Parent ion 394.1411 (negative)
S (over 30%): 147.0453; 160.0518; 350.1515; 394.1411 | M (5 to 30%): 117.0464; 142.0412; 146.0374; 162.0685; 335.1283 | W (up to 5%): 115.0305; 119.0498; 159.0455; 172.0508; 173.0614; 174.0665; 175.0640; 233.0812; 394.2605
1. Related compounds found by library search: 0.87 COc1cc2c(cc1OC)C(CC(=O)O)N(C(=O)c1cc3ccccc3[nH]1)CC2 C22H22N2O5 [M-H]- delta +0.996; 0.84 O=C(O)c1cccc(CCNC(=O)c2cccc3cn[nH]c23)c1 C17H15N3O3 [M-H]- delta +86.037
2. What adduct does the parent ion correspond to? [M-H]-
3. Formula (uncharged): C21H21N3O5
4. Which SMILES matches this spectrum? COc1cc2c(cc1OC)C(CC(=O)O)N(C(=O)c1cccc3cn[nH]c13)CC2
5. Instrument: Bruker timsTOF Pro 2
6. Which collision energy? stepped 20/40/60 eV
7. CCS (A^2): 195.7
